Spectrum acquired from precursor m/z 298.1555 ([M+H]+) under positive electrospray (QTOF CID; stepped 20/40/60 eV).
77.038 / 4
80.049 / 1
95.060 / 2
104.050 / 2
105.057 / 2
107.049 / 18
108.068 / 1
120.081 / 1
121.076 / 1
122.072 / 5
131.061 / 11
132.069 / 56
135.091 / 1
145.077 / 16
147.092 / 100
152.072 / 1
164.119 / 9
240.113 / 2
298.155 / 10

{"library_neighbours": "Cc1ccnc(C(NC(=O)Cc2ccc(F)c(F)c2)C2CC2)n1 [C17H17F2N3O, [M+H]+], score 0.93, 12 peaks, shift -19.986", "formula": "C17H19N3O2", "diagnostic_ions": "107.049 = hydroxybenzyl, 77.038 = phenyl", "rdbe": "10", "smiles": "Cc1ccnc(C(NC(=O)Cc2ccc(O)cc2)C2CC2)n1"}
